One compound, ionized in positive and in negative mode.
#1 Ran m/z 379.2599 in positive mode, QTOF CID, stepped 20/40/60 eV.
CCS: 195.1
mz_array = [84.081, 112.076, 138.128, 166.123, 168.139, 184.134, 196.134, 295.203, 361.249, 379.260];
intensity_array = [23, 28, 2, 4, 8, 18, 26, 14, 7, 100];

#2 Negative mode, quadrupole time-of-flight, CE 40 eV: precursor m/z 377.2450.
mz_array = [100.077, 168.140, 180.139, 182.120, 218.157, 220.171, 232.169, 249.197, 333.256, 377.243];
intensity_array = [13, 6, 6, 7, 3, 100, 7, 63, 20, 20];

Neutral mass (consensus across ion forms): 378.2526 from 379.2599 as [M+H]+; 378.2523 from 377.2450 as [M-H]-
1. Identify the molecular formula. C21H34N2O4
2. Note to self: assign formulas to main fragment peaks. from the [M+H]+ precursor, 295.203 C16H27N2O3+; 196.134 C11H18NO2+; 184.134 C10H18NO2+; 112.076 C6H10NO+; 84.081 C5H10N+
3. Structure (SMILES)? CCC(C)C(=O)N1CCCC(C(=O)N2CCC(C(=O)O)C3CCCCC32)C1
